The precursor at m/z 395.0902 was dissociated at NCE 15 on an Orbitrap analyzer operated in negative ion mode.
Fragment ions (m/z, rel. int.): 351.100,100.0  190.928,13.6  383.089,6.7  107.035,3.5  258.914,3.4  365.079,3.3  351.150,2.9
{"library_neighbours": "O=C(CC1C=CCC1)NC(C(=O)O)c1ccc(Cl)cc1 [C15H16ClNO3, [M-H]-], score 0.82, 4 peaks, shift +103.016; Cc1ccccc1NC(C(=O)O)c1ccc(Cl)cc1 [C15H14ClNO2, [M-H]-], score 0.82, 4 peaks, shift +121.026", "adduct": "[M-H]-", "candidate_formulas": "C11H23Cl2FN4O6 (-1.0 ppm), C11H18F2N8O2S2 (+3.2 ppm), C20H17ClN4O3 (-3.6 ppm), C12H17N10O2PS (-4.9 ppm); 101 CHNOPSFCl formulas within 5 ppm", "formula": "C20H17ClN4O3", "neutral_losses": "CH2O (formaldehyde) to 365.079, CO2 (carbon dioxide) to 351.100", "smiles": "COc1ccc2c(c1)C(c1ccc(Cl)cc1)=NC(CC(=O)O)c1nnc(C)n1-2", "name": "I-BET762 carboxylic acid"}
